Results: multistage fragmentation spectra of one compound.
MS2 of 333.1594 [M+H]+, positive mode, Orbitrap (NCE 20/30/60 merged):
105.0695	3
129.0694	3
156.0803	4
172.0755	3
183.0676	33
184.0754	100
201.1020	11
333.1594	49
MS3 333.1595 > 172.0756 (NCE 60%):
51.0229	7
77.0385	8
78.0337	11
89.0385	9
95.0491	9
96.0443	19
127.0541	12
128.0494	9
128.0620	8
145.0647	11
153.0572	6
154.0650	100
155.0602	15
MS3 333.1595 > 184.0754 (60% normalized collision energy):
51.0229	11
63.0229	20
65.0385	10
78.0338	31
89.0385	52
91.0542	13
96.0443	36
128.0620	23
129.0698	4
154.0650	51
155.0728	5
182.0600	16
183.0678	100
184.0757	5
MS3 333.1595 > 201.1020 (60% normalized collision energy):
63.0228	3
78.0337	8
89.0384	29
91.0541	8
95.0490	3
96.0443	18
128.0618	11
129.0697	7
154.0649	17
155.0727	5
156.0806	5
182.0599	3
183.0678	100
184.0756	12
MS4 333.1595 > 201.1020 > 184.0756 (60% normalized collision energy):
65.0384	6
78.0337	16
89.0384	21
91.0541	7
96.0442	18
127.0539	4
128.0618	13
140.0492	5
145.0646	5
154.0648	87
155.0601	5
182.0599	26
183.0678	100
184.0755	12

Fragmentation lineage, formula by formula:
C21H21N2O2+ -(C10H11NO)-> C11H10NO+
C21H21N2O2+ -(C9H11NO)-> C12H10NO+
C21H21N2O2+ -(C9H8O)-> C12H13N2O+ -(H3N)-> C12H10NO+
1. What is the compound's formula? C21H20N2O2
2. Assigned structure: Cc1cccc(CC(=O)NCc2cccc(Oc3ccccn3)c2)c1
3. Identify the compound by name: 2-(3-methylphenyl)-N-{[3-(pyridin-2-yloxy)phenyl]methyl}acetamide
